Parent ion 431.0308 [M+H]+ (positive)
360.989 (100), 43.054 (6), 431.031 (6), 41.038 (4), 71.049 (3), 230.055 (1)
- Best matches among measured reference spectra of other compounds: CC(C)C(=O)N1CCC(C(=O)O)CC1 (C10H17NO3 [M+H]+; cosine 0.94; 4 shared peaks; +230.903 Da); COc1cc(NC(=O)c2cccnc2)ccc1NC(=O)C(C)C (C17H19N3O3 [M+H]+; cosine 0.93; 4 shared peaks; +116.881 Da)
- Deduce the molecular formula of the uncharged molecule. C17H14Cl2F2N4OS
- Title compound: BMS-5
- SMILES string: CC(C)C(=O)Nc1ncc(-c2cc(C(F)F)nn2-c2c(Cl)cccc2Cl)s1
- MS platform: Orbitrap ID-X
- Energy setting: 30% (normalized)
